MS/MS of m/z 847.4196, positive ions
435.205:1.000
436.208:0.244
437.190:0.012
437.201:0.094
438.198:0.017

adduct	[2M+Na]+
formula	C19H32N4O4S
precursor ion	C38H64N8NaO8S2+
instrument	Bruker timsTOF Pro 2
collision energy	20 eV
ccs	277.5
